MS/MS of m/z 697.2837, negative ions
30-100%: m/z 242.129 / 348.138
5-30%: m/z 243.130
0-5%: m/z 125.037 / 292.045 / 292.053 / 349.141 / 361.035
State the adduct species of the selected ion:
[2M-H]-
Molecular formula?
C17H23N3O3S
Connectivity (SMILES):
c1cccc2cc(C(=O)NC3CCN(CCS(C)(=O)=O)CC3)[nH]c12
Instrument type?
Bruker timsTOF Pro 2
CE:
20/40/60 eV combined
CCS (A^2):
255.4
